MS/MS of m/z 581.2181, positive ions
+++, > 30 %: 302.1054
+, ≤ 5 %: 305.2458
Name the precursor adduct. [2M+Na]+. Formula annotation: C12H17N5OS. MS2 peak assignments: 302.1054 C12H17N5NaOS+. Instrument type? Bruker timsTOF Pro 2. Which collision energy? 20 eV. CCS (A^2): 255.3.
